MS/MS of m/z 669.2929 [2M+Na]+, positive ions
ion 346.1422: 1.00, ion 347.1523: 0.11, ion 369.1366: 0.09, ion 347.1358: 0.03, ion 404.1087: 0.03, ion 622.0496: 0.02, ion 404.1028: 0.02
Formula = C20H21NO3
Precursor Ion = C40H42N2NaO6+
Fragments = 346.1422 C20H21NNaO3+
Instrument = Bruker timsTOF Pro 2
Collision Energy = 20 eV
Ccs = 252.2
